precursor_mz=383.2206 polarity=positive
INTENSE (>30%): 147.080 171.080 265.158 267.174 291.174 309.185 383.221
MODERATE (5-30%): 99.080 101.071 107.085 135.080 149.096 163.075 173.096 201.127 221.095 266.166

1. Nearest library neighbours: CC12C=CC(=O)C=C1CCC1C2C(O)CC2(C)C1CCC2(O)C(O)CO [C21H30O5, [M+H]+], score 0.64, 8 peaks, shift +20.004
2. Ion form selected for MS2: [M+H-H2O]+
3. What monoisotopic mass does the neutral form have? 400.2250
4. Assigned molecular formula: C24H32O5
5. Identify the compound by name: deprodone propionate
6. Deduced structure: CCC(=O)OC1(C(C)=O)CCC2C3CCC4=CC(=O)C=CC4(C)C3C(O)CC21C
7. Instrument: Orbitrap ID-X
8. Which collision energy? NCE 15
